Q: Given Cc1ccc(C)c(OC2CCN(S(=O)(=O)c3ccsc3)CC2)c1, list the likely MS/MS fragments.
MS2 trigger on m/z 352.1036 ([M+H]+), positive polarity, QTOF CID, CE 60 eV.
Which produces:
| m/z | rel. int. | ion |
|---|---|---|
| 76.952 | 100 |  |
| 82.066 | 135 | C5H8N+ |
| 82.996 | 801 | C4H3S+ |
| 84.082 | 457 | C5H10N+ |
| 98.991 | 327 |  |
| 107.050 | 116 | C7H7O+ |
| 108.058 | 37 | C7H8O+ |
| 121.066 | 40 | C8H9O+ |
| 122.073 | 63 | C8H10O+ |
| 146.958 | 999 | C4H3O2S2+ |
